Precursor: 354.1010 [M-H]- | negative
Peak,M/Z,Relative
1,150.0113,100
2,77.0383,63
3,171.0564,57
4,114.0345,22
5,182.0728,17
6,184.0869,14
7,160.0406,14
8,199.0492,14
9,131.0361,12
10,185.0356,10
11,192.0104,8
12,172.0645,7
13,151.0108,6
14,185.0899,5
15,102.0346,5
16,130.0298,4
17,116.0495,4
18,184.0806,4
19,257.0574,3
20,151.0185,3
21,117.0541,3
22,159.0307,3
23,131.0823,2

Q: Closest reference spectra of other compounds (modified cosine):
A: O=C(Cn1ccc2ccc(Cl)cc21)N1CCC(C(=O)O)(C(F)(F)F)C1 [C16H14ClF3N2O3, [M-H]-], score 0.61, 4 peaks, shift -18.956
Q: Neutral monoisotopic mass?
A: 355.1088
Q: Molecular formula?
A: C19H18ClN3O2
Q: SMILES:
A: Cc1noc(-c2ccccc2)c1NC(=O)N(C)Cc1cccc(Cl)c1
Q: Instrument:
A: Bruker timsTOF Pro 2
Q: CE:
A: 60 eV
Q: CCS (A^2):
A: 196.4
